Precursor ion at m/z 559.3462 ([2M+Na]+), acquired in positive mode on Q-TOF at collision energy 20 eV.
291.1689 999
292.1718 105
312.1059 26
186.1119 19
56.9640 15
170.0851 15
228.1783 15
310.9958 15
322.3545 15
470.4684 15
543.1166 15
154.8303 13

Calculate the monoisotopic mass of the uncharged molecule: 268.1787. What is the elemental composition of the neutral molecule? C14H24N2O3. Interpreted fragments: 291.1689 C14H24N2NaO3+. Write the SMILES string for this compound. CC1CCN(C(=O)CCC2(C)CCC(=O)N2)CC1O.
